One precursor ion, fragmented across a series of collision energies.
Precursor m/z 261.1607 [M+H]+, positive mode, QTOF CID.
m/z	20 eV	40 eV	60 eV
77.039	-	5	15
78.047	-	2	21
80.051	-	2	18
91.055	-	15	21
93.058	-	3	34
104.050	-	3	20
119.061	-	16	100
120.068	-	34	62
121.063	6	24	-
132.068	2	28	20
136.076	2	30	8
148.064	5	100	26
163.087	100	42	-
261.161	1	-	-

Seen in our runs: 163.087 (C9H11N2O+) tops the low-energy scan, 119.061 (C7H7N2+) tops the high-energy scan.
Fragments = 163.087 C9H11N2O+, 148.064 C8H8N2O+, 136.076 C8H10NO+, 132.068 C8H8N2+, 121.063 C8H9O+, 120.068 C7H8N2+, 119.061 C7H7N2+, 91.055 C7H7+
Formula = C15H20N2O2
Smiles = C(c1cccc(OC)c1)c1noc(CC(C)CC)n1
